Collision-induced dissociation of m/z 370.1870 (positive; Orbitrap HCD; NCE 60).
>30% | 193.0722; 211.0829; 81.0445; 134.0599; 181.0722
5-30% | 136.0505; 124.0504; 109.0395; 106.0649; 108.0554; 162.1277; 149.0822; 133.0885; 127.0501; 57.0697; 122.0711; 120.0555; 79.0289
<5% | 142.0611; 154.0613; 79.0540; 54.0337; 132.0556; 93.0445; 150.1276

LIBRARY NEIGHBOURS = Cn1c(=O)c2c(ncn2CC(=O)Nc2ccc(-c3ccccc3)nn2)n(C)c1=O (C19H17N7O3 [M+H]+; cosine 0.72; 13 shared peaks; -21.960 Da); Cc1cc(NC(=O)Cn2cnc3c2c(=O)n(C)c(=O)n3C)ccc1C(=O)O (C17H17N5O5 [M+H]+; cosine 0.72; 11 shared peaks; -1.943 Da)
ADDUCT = [M+H]+
NEUTRAL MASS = 369.1801
FORMULA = C19H23N5O3
DIAGNOSTIC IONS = 57.0697 = butyl cation
SMILES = CCC(C)c1ccc(NC(=O)Cn2cnc3c2c(=O)n(C)c(=O)n3C)cc1
